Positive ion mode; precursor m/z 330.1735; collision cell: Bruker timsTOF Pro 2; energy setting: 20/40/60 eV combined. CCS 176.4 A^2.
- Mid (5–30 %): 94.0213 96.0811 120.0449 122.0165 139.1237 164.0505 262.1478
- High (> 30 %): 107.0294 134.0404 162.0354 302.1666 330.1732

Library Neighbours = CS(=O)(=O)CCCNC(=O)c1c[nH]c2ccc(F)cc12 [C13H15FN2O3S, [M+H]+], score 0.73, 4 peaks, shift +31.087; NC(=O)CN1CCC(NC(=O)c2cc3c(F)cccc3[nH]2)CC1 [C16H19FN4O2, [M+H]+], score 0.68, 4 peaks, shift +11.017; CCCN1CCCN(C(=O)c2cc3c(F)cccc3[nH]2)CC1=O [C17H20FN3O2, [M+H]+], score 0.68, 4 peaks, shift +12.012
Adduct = [M+H]+
Formula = C17H20FN5O
Fragments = 262.1478 C13H17FN5+; 164.0505 C9H7FNO+; 162.0354 C9H5FNO+; 139.1237 C8H15N2+; 134.0404 C8H5FN+; 107.0294 C7H4F+; 96.0811 C6H10N+; 94.0213 C6H3F+
Smiles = CN1CC2CN(C(=O)c3cc(-n4ccnn4)ccc3F)CC2(C)C1
Name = rac-1-{3-[(3aR,6aS)-3a,5-dimethyl-octahydropyrrolo[3,4-c]pyrrole-2-carbonyl]-4-fluorophenyl}-1H-1,2,3-triazole
